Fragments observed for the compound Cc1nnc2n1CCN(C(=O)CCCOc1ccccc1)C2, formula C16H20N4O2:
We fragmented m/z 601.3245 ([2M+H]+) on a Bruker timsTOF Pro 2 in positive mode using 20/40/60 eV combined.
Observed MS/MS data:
strong (>30%): 301.1660
medium (5-30%): 139.0993
